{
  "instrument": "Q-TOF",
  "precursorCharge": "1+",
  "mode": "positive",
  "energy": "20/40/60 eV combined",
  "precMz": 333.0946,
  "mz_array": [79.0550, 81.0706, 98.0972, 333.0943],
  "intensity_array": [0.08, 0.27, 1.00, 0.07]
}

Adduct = [M+H]+
Formula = C13H20N2O4S2
Smiles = COC(=O)c1scc(C)c1S(=O)(=O)NC1(CN)CCCC1
Name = methyl 3-{[1-(aminomethyl)cyclopentyl]sulfamoyl}-4-methylthiophene-2-carboxylate
